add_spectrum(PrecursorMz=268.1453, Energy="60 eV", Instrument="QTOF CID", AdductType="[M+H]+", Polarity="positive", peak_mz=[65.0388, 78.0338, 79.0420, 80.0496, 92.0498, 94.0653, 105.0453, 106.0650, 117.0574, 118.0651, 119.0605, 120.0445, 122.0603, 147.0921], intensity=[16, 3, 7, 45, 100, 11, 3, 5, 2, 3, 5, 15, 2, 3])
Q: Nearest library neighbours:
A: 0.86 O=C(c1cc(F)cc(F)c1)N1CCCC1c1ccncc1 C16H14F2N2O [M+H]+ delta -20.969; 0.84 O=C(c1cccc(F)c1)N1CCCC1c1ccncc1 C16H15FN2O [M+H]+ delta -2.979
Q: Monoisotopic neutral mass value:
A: 267.1372
Q: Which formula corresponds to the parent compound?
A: C16H17N3O
Q: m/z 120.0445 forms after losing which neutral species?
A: C9H12N2
Q: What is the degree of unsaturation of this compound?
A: 10
Q: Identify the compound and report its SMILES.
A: Cc1ccc(C(=O)N2CCCC2c2ccncc2)cn1
